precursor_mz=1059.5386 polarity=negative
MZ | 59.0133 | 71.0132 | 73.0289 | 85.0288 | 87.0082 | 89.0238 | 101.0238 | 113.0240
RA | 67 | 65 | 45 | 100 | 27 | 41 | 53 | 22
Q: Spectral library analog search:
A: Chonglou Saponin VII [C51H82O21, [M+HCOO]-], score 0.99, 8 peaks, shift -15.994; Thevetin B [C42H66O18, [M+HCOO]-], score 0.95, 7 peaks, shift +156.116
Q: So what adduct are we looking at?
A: [M+HCOO]-
Q: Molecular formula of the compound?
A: C51H82O20
Q: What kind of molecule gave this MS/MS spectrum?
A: Lipids and lipid-like molecules > Steroids and steroid derivatives
Q: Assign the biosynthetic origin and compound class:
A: Terpenoids / Steroids / Spirostane steroids
Q: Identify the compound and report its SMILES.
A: CC1CCC2(OC1)OC1CC3C4CC=C5CC(OC6OC(CO)C(OC7OC(C)C(OC8OC(C)C(O)C(O)C8O)C(O)C7O)C(O)C6OC6OC(C)C(O)C(O)C6O)CCC5(C)C4CCC3(C)C1C2C
Q: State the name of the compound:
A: Formosanin C
Q: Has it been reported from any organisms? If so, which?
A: Paris polyphylla, Trachycarpus wagnerianus, Trachycarpus fortunei, Dioscorea japonica and 1 more
Q: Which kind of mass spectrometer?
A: Orbitrap ID-X
Q: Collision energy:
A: merged NCE 15/20/60
